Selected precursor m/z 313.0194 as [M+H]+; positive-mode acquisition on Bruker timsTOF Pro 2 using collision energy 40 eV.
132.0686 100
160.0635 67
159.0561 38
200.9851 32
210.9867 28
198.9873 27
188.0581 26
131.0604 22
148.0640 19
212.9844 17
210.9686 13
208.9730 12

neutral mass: 312.0110
formula: C12H13BrN2O3
precursor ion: C12H14BrN2O3+
fragments: 160.0635 C9H8N2O+; 159.0561 C9H7N2O+; 132.0686 C8H8N2+
smiles: CCOCC(=O)N1CC(=O)Nc2cc(Br)ccc21
